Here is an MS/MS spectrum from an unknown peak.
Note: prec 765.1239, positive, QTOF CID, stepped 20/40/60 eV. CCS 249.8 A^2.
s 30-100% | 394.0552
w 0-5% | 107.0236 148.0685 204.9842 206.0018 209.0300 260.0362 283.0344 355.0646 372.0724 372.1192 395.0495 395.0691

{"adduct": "[2M+Na]+", "formula": "C14H12F3N5O2S", "smiles": "c1(C(=O)N2CC(n3cc(C(N)=O)nn3)C2)ccc(SC(F)(F)F)cc1", "name": "1-(1-{4-[(trifluoromethyl)sulfanyl]benzoyl}azetidin-3-yl)-1H-1,2,3-triazole-4-carboxamide"}
